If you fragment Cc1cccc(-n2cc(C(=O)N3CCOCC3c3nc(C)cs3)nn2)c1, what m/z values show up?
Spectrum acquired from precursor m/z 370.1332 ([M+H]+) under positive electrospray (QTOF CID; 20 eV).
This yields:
| m/z | rel. int. |
|---|---|
| 100.022 | 4 |
| 142.033 | 10 |
| 158.061 | 30 |
| 158.097 | 6 |
| 160.076 | 13 |
| 183.059 | 5 |
| 185.074 | 6 |
| 186.069 | 2 |
| 195.059 | 5 |
| 201.103 | 11 |
| 215.118 | 9 |
| 225.069 | 2 |
| 229.109 | 75 |
| 235.054 | 2 |
| 243.113 | 10 |
| 257.075 | 100 |
| 342.128 | 10 |
| 370.134 | 71 |
